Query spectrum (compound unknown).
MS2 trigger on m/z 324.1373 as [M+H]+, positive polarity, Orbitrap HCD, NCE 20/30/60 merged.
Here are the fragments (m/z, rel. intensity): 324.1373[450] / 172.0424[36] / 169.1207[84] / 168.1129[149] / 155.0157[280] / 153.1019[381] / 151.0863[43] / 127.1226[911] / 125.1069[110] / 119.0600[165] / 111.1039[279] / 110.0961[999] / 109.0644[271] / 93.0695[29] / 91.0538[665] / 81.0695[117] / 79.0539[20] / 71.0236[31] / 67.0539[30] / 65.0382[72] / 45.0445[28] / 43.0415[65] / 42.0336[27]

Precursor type [M+H]+; M(neutral) = 324.1373 - 1.0073 = 323.1300 Da.
The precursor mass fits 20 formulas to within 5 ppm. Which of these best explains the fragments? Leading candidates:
C15H21N3O3S -1.0 ppm, 100%
C10H22ClN7OS +1.6 ppm, 91%
C13H15F2N7O -1.8 ppm, 100%
C9H22N7O2PS +2.1 ppm, 100%
C12H22FN3O4S -4.6 ppm, 97%
Fragments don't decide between C15H21N3O3S and C13H15F2N7O here. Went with C15H21N3O3S (-1.0 ppm, RDBE 7).
Consistent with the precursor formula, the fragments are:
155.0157 C7H7O2S+, loss of C8H15N3O
153.1019 C8H13N2O+, loss of C7H9NO2S
127.1226 C7H15N2+, loss of C8H7NO3S
119.0600 C7H7N2+, loss of C8H15NO3S
111.1039 C7H13N+, loss of C8H9N2O3S
110.0961 C7H12N+, loss of C8H10N2O3S
91.0538 C7H7+, loss of C8H15N3O3S
Fragments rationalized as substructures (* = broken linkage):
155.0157 *S(=O)(=O)c1ccc(C)cc1
153.1019 *C(=O)NN1CC2CCCC2C1
127.1226 *NN1CC2CCCC2C1
111.1039 *N1CC2CCCC2C1
Solution: gliclazide (C15H21N3O3S), SMILES Cc1ccc(S(=O)(=O)NC(=O)NN2CC3CCCC3C2)cc1.
Class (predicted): Benzenesulfonamides
